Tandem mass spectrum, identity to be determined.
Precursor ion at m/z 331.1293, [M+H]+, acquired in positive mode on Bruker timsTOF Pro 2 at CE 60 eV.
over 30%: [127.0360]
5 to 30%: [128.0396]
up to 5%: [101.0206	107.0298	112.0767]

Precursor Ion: C15H21F2N2O2S+
Formula: C15H20F2N2O2S
Groups: urea, benzene ring, aryl fluoride
Smiles: CC(CS(C)=O)NC(=O)N(Cc1c(F)cccc1F)C1CC1
Name: 1-cyclopropyl-1-[(2,6-difluorophenyl)methyl]-3-(1-methanesulfinylpropan-2-yl)urea
